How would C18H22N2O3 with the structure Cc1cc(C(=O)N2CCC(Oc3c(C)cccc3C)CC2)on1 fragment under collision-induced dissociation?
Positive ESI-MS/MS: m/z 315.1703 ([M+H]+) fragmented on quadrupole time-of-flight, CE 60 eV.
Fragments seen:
82.029  1000,
110.024  623,
177.103  57,
84.080  50,
80.050  31,
77.039  26,
67.055  23,
105.071  23
CCS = 178.7
